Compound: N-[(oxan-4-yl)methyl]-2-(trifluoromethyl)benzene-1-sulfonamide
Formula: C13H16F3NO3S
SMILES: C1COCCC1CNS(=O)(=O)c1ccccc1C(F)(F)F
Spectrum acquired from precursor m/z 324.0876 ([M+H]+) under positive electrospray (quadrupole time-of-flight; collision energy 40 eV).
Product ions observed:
M/Z  height  ion
79.0547  12  C6H7+
81.0707  22  C6H9+
99.0813  40  C6H11O+
102.0342  5
145.0270  100  C7H4F3+
165.9963  5  C7H4NO2S+
186.0027  4
208.9887  34  C7H4F3O2S+
218.0088  6
